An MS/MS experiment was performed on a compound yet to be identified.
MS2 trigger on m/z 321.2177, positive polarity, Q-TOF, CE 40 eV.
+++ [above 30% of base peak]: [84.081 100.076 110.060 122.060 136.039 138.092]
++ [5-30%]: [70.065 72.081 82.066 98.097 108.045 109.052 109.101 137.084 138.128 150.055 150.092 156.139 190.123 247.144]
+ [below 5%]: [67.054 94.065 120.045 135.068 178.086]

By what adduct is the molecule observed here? [M+H]+. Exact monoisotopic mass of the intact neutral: 320.2100. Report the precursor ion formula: C18H29N2O3+. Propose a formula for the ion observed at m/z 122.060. C7H8NO+. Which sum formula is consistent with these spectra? C18H28N2O3. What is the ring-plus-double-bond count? 6. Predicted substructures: amide, secondary amine, benzene ring. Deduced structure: CCOc1ccccc1NC(=O)CNC1CC(C)(C)OC1(C)C.
